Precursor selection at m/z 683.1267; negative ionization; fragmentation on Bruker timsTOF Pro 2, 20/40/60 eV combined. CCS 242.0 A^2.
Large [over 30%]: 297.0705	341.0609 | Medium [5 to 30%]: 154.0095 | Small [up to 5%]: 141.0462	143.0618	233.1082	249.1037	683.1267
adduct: [2M-H]-
formula: C17H14N2O4S
smiles: Cc1cc(S(=O)(=O)N2CCc3ccc(C#N)cc32)ccc1C(=O)O
